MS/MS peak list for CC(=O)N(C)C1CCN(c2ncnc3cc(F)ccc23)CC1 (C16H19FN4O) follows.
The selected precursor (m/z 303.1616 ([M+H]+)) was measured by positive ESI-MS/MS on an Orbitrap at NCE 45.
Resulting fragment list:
176.062; 100 = C9H7FN3+ / 230.109; 31 = C13H13FN3+ / 140.107; 24 = C8H14NO+ / 70.065; 18 = C4H8N+ / 303.162; 12 = C16H20FN4O+ / 112.076; 10 = C6H10NO+ / 67.054; 7 = C5H7+ / 202.078; 5 = C11H9FN3+
